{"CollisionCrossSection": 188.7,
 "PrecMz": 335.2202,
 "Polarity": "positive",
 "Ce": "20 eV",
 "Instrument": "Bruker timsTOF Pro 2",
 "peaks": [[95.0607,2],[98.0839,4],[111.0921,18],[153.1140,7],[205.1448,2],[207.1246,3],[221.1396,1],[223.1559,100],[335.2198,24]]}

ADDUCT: [M+H]+
FORMULA: C16H26N6O2
NAME: 1,4-bis[(5-propyl-1,2,4-oxadiazol-3-yl)methyl]piperazine
SMILES: CCCc1nc(CN2CCN(Cc3noc(CCC)n3)CC2)no1
